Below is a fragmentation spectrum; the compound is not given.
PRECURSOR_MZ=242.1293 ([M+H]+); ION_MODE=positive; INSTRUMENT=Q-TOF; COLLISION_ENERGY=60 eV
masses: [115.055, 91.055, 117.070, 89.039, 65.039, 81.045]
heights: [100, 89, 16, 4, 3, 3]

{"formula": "C14H15N3O", "smiles": "O=C(NCc1cc[nH]n1)C1(c2ccccc2)CC1"}
